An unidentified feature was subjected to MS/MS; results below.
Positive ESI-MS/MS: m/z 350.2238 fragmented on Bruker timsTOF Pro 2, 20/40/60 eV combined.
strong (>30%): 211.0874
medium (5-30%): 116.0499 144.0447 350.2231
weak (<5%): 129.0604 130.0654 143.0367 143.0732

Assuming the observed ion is [M+H]+, M is 350.2238 - 1.0073 = 349.2165 Da.
Q: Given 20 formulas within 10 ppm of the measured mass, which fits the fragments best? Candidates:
C14H29ClFN7 +2.4 ppm, 93%
C22H27N3O +3.2 ppm, 99%
C12H25F2N9O +4.3 ppm, 84%
C19H31N3OS -6.5 ppm, 20%
Best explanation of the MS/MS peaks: C22H27N3O (+3.2 ppm, RDBE 11).
Breaking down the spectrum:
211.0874 C13H11N2O+, loss of C9H17N
144.0447 C9H6NO+, loss of C13H22N2
143.0367 C9H5NO+, loss of C13H23N2
116.0499 C8H6N+, loss of C14H22N2O
Bond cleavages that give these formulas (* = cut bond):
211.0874 *C(=O)c1cn(CCCC#N)c2ccccc12
144.0447 *C(=O)c1cn(*)c2ccccc12
143.0367 *C(=O)c1cn(*)c2ccccc12
116.0499 *c1cn(*)c2ccccc12
Pretty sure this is 1-(3-cyanopropyl)-N-cyclohexyl-N-cyclopropyl-1H-indole-3-carboxamide, C22H27N3O, SMILES C1(N(C(=O)c2cn(CCCC#N)c3ccccc23)C2CC2)CCCCC1.
